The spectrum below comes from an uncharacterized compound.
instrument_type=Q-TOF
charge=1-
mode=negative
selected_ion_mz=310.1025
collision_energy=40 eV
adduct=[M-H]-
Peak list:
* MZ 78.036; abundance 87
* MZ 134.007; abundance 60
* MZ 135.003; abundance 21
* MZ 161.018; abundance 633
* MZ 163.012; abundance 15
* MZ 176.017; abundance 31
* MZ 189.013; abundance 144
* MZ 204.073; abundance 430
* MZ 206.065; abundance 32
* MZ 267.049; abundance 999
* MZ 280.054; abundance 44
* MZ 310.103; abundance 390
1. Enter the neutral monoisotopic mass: 311.1092
2. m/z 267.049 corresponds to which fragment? C14H9N3OS-
3. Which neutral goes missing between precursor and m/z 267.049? C3H7
4. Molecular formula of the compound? C17H17N3OS
5. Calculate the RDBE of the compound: 11
6. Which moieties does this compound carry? amide, benzene ring, pyridine, thiazole
7. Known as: N-(6-butyl-1,3-benzothiazol-2-yl)pyridine-4-carboxamide
8. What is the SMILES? CCCCc1ccc2nc(NC(=O)c3ccncc3)sc2c1
